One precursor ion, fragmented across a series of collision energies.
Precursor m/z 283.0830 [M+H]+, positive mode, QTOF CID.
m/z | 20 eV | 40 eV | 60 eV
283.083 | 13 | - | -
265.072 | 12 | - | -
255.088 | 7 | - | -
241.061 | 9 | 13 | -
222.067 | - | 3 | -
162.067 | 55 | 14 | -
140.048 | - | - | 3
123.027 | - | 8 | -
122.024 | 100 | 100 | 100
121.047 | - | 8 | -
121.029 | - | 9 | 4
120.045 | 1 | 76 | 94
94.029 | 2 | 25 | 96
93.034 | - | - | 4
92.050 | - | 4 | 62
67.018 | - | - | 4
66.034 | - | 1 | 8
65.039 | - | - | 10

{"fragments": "265.072 C14H9N4O2+; 162.067 C8H8N3O+; 122.024 C6H4NO2+; 120.045 C7H6NO+; 94.029 C5H4NO+; 92.050 C6H6N+", "formula": "C14H10N4O3", "smiles": "O=C(Nc1ccc(-c2nnco2)cc1)c1cccnc1O", "name": "2-hydroxy-N-[4-(1,3,4-oxadiazol-2-yl)phenyl]pyridine-3-carboxamide"}
